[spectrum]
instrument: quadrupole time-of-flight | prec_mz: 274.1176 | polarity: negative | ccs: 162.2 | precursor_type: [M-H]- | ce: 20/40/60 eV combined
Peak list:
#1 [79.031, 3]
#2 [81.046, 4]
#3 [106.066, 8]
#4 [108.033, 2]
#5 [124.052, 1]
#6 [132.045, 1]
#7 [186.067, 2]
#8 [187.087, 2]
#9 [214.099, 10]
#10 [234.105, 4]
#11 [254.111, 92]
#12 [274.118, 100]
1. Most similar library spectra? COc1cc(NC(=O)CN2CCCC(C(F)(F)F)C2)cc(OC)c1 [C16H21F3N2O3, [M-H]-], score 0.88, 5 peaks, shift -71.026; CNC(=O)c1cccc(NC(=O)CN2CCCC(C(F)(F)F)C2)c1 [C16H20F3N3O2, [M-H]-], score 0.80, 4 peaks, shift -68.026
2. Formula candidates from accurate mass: C12H16F3N3O (+1.2 ppm), C10H13N9O (+2.1 ppm), C6H19ClFN7O2 (-8.7 ppm); 16 CHNOPSFCl formulas within 10 ppm
3. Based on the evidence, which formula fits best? C12H16F3N3O
4. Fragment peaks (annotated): 254.111 C12H14F2N3O-; 234.105 C12H13FN3O-; 214.099 C12H12N3O-; 106.066 C7H8N-; 81.046 C4H5N2-
5. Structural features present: amide; piperidine; pyrazole; trifluoromethyl
6. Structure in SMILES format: Cc1c[nH]nc1C(=O)N1CCC(CC(F)(F)F)CC1
